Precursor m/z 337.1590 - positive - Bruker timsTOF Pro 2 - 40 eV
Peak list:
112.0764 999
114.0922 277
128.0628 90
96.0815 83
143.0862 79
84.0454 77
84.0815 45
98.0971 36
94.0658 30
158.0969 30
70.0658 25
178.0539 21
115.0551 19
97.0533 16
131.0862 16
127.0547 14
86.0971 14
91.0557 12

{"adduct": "[M+H]+", "precursor_ion": "C17H25N2O3S+", "formula": "C17H24N2O3S", "groups": "sulfonamide; benzene ring; morpholine", "smiles": "CC1CN(S(=O)(=O)N2CC=C(c3ccccc3)CC2)CC(C)O1"}
